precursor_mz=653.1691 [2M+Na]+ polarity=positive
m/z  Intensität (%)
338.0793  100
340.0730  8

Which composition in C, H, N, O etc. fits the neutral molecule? C12H17N3O5S. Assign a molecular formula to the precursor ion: C24H34N6NaO10S2+. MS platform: Bruker timsTOF Pro 2. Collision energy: 20/40/60 eV combined. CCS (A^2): 242.4.
